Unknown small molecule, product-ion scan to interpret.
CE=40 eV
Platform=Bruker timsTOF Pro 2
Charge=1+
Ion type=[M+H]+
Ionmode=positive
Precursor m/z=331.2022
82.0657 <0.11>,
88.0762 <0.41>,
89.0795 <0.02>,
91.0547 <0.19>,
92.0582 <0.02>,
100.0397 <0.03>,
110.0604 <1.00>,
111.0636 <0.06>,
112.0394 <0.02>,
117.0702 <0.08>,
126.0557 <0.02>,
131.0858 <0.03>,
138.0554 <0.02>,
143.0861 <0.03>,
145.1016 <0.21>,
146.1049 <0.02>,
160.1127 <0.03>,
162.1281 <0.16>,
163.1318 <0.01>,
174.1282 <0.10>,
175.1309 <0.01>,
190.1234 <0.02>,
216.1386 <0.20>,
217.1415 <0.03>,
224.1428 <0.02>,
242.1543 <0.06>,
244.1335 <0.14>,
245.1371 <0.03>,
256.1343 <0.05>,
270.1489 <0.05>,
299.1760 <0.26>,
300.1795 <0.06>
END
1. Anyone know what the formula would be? C19H26N2O3
2. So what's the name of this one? 4-(3-benzylpyrrolidine-1-carbonyl)-1-(2-methoxyethyl)pyrrolidin-2-one
3. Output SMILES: c1(CC2CCN(C(=O)C3CC(=O)N(CCOC)C3)C2)ccccc1
